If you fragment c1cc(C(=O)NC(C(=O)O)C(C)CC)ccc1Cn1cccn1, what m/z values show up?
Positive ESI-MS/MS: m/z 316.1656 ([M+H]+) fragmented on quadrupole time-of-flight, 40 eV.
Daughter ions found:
106.0655; 100 | 134.0604; 52 | 118.0416; 32 | 157.0766; 21 | 119.0493; 18 | 185.0713; 15 | 91.0543; 13 | 174.0554; 13 | 105.0336; 10 | 171.1046; 8 | 120.0816; 7 | 204.1381; 7
CCS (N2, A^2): 187.3
